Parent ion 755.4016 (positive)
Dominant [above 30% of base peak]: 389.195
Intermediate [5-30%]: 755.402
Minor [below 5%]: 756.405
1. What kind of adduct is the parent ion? [2M+Na]+
2. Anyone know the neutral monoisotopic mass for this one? 366.2056
3. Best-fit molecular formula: C21H26N4O2
4. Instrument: Bruker timsTOF Pro 2
5. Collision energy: 20/40/60 eV combined
6. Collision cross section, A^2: 255.7
